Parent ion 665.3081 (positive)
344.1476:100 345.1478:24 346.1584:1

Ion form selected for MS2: [2M+Na]+. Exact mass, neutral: 321.1590. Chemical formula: C18H19N5O. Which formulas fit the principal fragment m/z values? 344.1476 C18H19N5NaO+. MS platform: Bruker timsTOF Pro 2. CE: stepped 20/40/60 eV. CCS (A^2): 267.7.
